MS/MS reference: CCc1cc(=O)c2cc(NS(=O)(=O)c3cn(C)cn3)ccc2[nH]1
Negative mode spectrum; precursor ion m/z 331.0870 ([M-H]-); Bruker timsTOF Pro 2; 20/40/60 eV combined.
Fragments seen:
MZ=63.962|INT=24 O2S-
MZ=81.046|INT=308 C4H5N2-
MZ=145.008|INT=1000 C4H5N2O2S-
MZ=171.056|INT=155 C10H7N2O-
MZ=186.080|INT=485 C11H10N2O-
MZ=331.088|INT=573 C15H15N4O3S-
CCS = 170.2
